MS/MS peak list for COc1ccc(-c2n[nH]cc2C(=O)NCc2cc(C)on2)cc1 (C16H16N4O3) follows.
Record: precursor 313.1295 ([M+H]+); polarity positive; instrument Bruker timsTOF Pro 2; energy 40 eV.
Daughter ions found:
masses: [201.0665,186.0444,174.0551,169.0167,158.0476,146.0604,145.0677,77.0385]
heights: [999,109,335,354,32,182,24,24]
Ion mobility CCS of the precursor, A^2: 173.3
